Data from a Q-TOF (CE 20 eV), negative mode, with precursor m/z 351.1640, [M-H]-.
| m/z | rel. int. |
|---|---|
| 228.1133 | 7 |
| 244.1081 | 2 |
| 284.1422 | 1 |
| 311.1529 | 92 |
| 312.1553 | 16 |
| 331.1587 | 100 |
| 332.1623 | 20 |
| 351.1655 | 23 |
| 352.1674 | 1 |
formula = C17H22F2N4O2
rdbe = 8
smiles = Cn1ccnc1C1C(C(=O)NC2CC(F)(F)C2)CCC(=O)N1C1CC1
